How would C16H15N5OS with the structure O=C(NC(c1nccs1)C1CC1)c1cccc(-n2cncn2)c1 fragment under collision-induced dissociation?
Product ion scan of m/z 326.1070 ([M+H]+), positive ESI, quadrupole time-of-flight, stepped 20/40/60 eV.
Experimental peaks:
MAJOR (over 30%): m/z 138.0384
MODERATE (5 to 30%): m/z 123.0147, 136.0225, 98.0072
MINOR (up to 5%): m/z 326.1083, 172.0513, 105.0584, 144.0564
Ion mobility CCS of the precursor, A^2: 180.2
